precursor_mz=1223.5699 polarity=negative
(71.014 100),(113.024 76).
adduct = [M-H]-
neutral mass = 1224.5775
formula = C57H92O28
precursor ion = C57H91O28-
diagnostic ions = 113.024 = hexuronic-acid or hexose ring fragment
class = Prenol lipids / Terpene glycosides
smiles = CC1OC(OC2C(OC(=O)C34CCC(C)(C)CC3C3=CCC5C6(C)CC(O)C(OC7OC(CO)C(O)C(O)C7O)C(C)(CO)C6C(O)CC5(C)C3(C)CC4O)OCC(O)C2O)C(O)C(O)C1OC1OCC(O)C(OC2OCC(O)(CO)C2O)C1O
name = Butyroside B
reported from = Diploknema butyracea
instrument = Orbitrap ID-X
collision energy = NCE 60%
